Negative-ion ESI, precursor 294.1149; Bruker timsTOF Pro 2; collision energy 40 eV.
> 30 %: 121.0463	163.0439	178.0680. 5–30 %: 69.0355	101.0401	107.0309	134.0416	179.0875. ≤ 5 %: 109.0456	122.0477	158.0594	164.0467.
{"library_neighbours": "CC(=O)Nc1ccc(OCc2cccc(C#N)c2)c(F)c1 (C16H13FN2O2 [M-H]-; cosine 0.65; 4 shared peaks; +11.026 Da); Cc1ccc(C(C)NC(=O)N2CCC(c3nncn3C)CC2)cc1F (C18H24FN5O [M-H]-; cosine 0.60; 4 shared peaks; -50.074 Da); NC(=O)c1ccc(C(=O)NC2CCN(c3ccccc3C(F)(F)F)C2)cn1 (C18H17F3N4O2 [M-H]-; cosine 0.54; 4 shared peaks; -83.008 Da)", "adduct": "[M-H]-", "formula": "C15H18FNO4", "smiles": "CN(CC(=O)O)C(=O)c1ccc(F)c(COCC2CC2)c1"}
